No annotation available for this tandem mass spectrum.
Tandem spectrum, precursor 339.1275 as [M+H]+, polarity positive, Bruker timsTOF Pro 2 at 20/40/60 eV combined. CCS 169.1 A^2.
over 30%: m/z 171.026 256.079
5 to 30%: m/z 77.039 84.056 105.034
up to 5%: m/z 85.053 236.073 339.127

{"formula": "C15H16F2N4O3", "smiles": "n1(C)ncnc1C1COCCN1Cc1cccc2c1OC(F)(F)O2", "name": "4-[(2,2-difluoro-1,3-dioxaindan-4-yl)methyl]-3-(1-methyl-1H-1,2,4-triazol-5-yl)morpholine"}
